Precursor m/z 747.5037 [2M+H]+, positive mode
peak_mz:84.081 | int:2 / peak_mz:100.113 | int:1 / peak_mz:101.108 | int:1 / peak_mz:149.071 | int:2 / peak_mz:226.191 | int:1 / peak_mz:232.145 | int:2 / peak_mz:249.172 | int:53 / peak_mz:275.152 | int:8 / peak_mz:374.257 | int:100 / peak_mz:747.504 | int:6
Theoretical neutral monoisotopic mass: 373.2478. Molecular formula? C20H31N5O2. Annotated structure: O=C(NC1CCCCC1)NC1CCN(C(=O)C2CCc3[nH]ncc3C2)CC1. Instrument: Bruker timsTOF Pro 2. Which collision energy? 20/40/60 eV combined. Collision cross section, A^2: 279.3.
